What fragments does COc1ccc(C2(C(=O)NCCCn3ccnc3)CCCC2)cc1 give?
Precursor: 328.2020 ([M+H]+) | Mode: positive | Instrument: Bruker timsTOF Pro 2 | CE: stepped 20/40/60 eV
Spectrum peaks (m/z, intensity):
BIG PEAKS (> 30 %)	121.066 [C8H9O+] 175.113 [C12H15O+] 260.165 [C16H22NO2+]
MID-SIZE PEAKS (5–30 %)	328.203 [C19H26N3O2+]
SMALL PEAKS (≤ 5 %)	86.061 [C4H8NO+] 152.108 [C9H14NO+]
Collision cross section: 180.4
